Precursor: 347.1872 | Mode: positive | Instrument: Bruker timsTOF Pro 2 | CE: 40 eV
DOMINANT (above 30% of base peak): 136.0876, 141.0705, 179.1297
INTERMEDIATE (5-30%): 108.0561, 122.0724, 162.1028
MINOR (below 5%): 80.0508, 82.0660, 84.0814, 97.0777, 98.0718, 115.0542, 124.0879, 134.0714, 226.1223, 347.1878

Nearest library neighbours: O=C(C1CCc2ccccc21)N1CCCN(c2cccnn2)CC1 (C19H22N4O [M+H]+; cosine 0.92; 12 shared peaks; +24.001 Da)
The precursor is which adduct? [M+H]+
Formula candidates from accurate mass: C21H22N4O (+1.6 ppm), C19H27N2O2P (-3.2 ppm), C20H27ClN2O (-3.7 ppm), C19H32Cl2O (-8.9 ppm); 45 CHNOPSFCl formulas within 10 ppm
Assigned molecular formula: C21H22N4O
Main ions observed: 179.1297 C9H15N4+, 162.1028 C9H12N3+, 141.0705 C11H9+, 136.0876 C7H10N3+, 122.0724 C6H8N3+
Name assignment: 2-(naphthalen-1-yl)-1-[4-(pyridazin-3-yl)-1,4-diazepan-1-yl]ethan-1-one
Structure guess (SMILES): O=C(Cc1cccc2ccccc12)N1CCCN(c2cccnn2)CC1
